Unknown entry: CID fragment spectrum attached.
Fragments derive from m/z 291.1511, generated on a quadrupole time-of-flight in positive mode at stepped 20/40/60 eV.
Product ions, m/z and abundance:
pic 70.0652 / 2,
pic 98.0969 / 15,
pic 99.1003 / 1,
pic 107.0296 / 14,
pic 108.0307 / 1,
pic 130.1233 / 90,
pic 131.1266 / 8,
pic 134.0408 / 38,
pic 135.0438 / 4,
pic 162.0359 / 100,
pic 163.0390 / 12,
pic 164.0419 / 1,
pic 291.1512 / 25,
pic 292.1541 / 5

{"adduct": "[M+H]+", "neutral_mass": "290.1431", "precursor_ion": "C16H20FN2O2+", "fragments": "162.0359 C9H5FNO+, 134.0408 C8H5FN+, 130.1233 C7H16NO+, 98.0969 C6H12N+", "diagnostic_ions": "70.0652 = pyrrolinium (proline/pyrrolidine immonium)", "formula": "C16H19FN2O2", "rdbe": "8", "groups": "amide, methoxy, benzene ring, indole, pyrrolidine, aryl fluoride", "smiles": "COCC1(C)CCN(C(=O)c2c[nH]c3cccc(F)c23)C1"}
